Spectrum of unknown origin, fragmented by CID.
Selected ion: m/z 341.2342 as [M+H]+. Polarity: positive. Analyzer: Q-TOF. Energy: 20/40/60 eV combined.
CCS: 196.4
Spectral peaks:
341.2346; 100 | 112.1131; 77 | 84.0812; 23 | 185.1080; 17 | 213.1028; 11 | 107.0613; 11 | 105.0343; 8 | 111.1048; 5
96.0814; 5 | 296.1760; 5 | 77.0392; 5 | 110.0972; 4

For [M+H]+ the neutral molecule weighs 341.2342 - 1.0073 = 340.2269.
Against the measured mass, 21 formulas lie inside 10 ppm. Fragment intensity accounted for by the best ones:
C17H29FN4O2 -1.6 ppm, 84%
C20H28N4O +1.8 ppm, 100%
C10H26F2N10O +3.0 ppm, 86%
C18H33N2O2P -3.1 ppm, 81%
C13H25FN10 +6.3 ppm, 85%
Top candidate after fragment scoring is C20H28N4O at +1.8 ppm with RDBE 9.
The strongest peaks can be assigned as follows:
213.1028 C13H13N2O+, loss of C7H16N2
185.1080 C12H13N2+, loss of C8H16N2O
112.1131 C7H14N+, loss of C13H15N3O
107.0613 C6H7N2+, loss of C14H22N2O
84.0812 C5H10N+, loss of C15H19N3O; tetrahydropyridinium (piperidine type)
Possible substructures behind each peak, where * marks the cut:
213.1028 *C(=O)c1ccc(Cn2nc(C)cc2C)cc1
185.1080 *c1ccc(Cn2nc(C)cc2C)cc1
112.1131 *C1CCCN(CC)C1
107.0613 *Cn1nc(C)cc1C
Conclusion: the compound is CCN1CCCC(NC(=O)c2ccc(Cn3nc(C)cc3C)cc2)C1, formula C20H28N4O.
